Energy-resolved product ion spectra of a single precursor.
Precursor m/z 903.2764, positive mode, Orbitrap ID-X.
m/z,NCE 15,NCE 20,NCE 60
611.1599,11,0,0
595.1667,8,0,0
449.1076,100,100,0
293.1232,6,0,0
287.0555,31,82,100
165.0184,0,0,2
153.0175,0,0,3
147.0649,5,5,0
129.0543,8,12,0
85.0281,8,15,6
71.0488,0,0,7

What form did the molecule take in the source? [M+H]+
Formula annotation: C39H50O24
Assigned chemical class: Flavonoid glycosides
Resolved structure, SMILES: CC1OC(OCC2OC(Oc3c(-c4ccc(O)cc4)oc4cc(OC5OC(CO)C(O)C(O)C5OC5OC(C)C(O)C(O)C5O)cc(O)c4c3=O)C(O)C(O)C2O)C(O)C(O)C1O
